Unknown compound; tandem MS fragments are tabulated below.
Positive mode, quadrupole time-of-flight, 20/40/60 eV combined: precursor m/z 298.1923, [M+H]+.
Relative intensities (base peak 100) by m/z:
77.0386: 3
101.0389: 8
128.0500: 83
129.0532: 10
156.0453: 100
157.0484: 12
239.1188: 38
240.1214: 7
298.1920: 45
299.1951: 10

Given [M+H]+, one obtains M = 298.1923 - 1.0073 = 297.1850 Da.
A 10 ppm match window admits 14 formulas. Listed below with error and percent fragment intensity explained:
C10H25ClFN7 +2.1 ppm, 51%
C18H23N3O +3.1 ppm, 86%
C8H21F2N9O +4.4 ppm, 14%
Formula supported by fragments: C18H23N3O, +3.1 ppm, RDBE 9.
Which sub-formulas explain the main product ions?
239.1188 C15H15N2O+, loss of C3H9N
156.0453 C10H6NO+, loss of C8H18N2
128.0500 C9H6N+, loss of C9H18N2O
Fragment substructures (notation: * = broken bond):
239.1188 *C1CCCN(C(=O)c2ccc3cccnc3c2)C1
156.0453 *C(=O)c1ccc2cccnc2c1
128.0500 *c1ccc2cccnc2c1
It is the C18H23N3O compound drawn as CC(C)NC1CCCN(C(=O)c2ccc3cccnc3c2)C1.
